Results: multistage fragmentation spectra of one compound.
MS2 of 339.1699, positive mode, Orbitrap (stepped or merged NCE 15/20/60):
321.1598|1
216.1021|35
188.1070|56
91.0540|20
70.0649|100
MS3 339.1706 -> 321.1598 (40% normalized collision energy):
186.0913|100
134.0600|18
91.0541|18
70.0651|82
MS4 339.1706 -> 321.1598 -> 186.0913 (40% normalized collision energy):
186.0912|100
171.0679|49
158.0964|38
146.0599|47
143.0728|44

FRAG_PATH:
C20H23N2O3+ -(H2O)-> C20H21N2O2+ -(C8H9NO)-> C12H12NO+
Q: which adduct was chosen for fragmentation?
[M+H]+
What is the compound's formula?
C20H22N2O3
Annotated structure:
Cc1ccc(NC(=O)C2CCCN2C(=O)Cc2ccccc2)c(O)c1
